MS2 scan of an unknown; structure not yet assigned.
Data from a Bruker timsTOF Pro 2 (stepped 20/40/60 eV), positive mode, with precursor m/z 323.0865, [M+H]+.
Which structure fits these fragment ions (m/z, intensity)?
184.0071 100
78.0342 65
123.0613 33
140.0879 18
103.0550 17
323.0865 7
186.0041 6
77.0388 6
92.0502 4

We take [M+H]+, so the intact neutral weighs 323.0865 - 1.0073 = 322.0792 Da.
Note: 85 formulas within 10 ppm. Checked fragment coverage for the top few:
C13H9F3N6O +0.7 ppm, 100%
C15H13ClF2N4 -1.4 ppm, 100%
C15H15FN2O3S +1.5 ppm, 100%
C15H15FN2O3S and C13H9F3N6O explain the fragments about equally well. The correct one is C15H15FN2O3S (+1.5 ppm, RDBE 9).
The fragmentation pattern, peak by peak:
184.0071 C7H6NO3S+, loss of C8H10FN
140.0879 C8H11FN+, loss of C7H5NO3S
123.0613 C8H8F+, loss of C7H8N2O3S
78.0342 C5H4N+, loss of C10H12FNO3S
77.0388 C6H5+, loss of C9H11FN2O3S; phenyl
Fragment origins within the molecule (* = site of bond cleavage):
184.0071 *C(=O)CS(=O)(=O)c1ccccn1
140.0879 *NCCc1ccc(F)cc1
123.0613 *CCc1ccc(F)cc1
78.0342 *c1ccccn1
The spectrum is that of N-[2-(4-fluorophenyl)ethyl]-2-(pyridine-2-sulfonyl)acetamide, C15H15FN2O3S, SMILES O=C(CS(=O)(=O)c1ccccn1)NCCc1ccc(F)cc1.
